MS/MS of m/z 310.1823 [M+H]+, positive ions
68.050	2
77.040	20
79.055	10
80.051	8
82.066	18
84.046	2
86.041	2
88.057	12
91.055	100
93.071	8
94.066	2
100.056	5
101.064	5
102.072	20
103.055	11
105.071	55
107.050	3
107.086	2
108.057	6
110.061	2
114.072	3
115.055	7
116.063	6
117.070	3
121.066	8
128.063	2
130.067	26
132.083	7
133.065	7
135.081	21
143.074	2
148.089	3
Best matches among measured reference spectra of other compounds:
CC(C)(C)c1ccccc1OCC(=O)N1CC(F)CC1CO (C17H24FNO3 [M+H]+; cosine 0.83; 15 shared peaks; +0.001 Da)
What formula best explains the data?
C17H24FNO3
Assign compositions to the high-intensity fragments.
130.067 C6H9FNO+, 105.071 C5H10FO+, 91.055 C4H8FO+
Which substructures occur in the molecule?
amide, alcohol, benzene ring, pyrrolidine
Tentative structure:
Cc1ccc(C(C)C)c(OCC(=O)N2CC(F)CC2CO)c1
MS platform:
Bruker timsTOF Pro 2
CE:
60 eV
Collision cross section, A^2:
176.8
